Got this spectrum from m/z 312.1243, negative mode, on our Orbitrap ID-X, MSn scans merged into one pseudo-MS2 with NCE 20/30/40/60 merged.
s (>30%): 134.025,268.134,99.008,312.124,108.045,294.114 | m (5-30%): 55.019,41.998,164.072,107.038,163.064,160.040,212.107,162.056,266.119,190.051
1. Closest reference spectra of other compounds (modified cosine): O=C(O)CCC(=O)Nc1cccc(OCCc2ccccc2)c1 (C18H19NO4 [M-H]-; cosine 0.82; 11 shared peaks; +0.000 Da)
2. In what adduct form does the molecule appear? [M-H]-
3. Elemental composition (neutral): C18H19NO4
4. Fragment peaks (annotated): 294.114 C18H16NO3-; 268.134 C17H18NO2-; 134.025 C7H4NO2-; 108.045 C6H6NO-; 99.008 C4H3O3-
5. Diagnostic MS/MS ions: 41.998 = cyanate
6. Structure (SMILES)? COc1cccc(NC(=O)C2C(C(=O)O)C3C=CC2C32CC2)c1
